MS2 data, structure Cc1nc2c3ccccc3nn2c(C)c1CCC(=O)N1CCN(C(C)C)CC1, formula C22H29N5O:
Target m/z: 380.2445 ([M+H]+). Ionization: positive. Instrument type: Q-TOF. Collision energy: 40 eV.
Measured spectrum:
high, above 30% of base peak: 87.092; 129.139; 210.103; 252.113; 254.129; 338.197; 362.233; 380.245
CCS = 193.1
